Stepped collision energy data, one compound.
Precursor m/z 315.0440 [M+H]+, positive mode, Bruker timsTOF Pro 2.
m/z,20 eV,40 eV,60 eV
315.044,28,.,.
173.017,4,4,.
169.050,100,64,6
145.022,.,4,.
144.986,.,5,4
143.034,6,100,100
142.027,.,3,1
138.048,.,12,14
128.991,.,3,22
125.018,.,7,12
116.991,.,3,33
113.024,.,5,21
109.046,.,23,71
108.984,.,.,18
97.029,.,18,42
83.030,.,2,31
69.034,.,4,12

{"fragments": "143.034 C6H7O4+, 138.048 C8H7FO+, 128.991 C6H3ClF+, 116.991 C5H3ClF+, 113.024 C5H5O3+, 109.046 C7H6F+, 108.984 C6H2Cl+, 83.030 C5H4F+", "formula": "C14H12ClFO5", "smiles": "O=c1cc(CO)occ1OCCOc1ccc(F)cc1Cl"}
